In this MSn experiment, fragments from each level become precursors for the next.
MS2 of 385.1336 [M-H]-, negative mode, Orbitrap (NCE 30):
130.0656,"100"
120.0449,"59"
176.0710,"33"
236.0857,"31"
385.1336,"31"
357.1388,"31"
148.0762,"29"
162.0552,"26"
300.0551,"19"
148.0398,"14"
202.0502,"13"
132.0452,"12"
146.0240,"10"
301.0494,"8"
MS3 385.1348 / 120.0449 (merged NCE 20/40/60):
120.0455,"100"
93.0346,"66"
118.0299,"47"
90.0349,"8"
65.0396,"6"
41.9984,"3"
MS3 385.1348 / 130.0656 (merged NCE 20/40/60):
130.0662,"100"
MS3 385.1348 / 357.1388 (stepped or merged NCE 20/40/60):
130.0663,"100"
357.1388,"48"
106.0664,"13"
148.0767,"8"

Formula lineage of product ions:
C19H21N4O3S-, minus C12H15N3O2S gives C7H6NO-
C19H21N4O3S-, minus C10H13N3O3S gives C9H8N-
C19H21N4O3S-, minus CO gives C18H21N4O2S-
Identify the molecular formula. C19H22N4O3S
Q: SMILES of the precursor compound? CC1Oc2ccccc2N(CC(=O)NC2CCN(c3nccs3)CC2)C1=O
